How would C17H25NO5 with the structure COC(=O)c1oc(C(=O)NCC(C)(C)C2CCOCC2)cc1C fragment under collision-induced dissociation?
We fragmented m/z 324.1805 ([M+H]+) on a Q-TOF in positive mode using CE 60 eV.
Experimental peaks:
intense [> 30 %]	83.0499 [C5H7O+]; 167.0344 [C8H7O4+]
moderate [5–30 %]	109.0287 [C6H5O2+]; 139.0391 [C7H7O3+]; 152.0353 [C7H6NO3+]
faint [≤ 5 %]	77.0390; 79.0550 [C6H7+]; 81.0348 [C5H5O+]; 81.0706 [C6H9+]; 111.0443 [C6H7O2+]; 137.0231 [C7H5O3+]
Collision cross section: 179.6
